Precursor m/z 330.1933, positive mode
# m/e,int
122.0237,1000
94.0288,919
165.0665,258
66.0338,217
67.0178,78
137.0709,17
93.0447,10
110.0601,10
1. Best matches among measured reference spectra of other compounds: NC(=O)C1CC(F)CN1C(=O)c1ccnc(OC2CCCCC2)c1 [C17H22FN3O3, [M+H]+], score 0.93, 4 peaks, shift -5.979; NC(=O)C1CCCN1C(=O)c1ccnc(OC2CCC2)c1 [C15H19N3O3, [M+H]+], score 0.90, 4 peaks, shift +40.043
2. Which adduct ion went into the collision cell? [M+H]+
3. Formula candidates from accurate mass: C15H28N3O3P (-2.4 ppm), C17H23N5O2 (+2.6 ppm), C17H31NOS2 (+4.0 ppm), C16H27NO6 (+6.6 ppm), C11H28ClN5O4 (+9.2 ppm); 26 CHNOPSFCl formulas within 10 ppm
4. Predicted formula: C17H23N5O2
5. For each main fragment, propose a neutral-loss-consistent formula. 165.0665 C8H9N2O2+, 122.0237 C6H4NO2+, 94.0288 C5H4NO+
6. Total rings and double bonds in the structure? 9
7. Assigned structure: O(c1cc(C(=O)NCCn2cnnc2C)ccn1)C1CCCCC1
8. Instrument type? Bruker timsTOF Pro 2
9. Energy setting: 60 eV
10. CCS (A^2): 193.4
